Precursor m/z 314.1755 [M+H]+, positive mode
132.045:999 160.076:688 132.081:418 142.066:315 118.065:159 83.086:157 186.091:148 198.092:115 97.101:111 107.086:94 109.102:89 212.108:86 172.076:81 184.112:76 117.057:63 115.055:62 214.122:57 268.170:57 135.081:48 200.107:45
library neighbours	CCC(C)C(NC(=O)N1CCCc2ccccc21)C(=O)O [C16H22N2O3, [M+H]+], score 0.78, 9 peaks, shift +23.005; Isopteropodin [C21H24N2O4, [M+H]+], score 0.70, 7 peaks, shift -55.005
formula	C19H23NO3
fragments	160.076 C10H10NO+, 142.066 C10H8N+, 132.081 C9H10N+, 132.045 C8H6NO+, 118.065 C8H8N+
class	Quinolines and derivatives
smiles	CC12CCC(C(=O)N3CCCc4ccccc43)(OC1=O)C2(C)C
instrument	Bruker timsTOF Pro 2
collision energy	40 eV
ccs	171.9
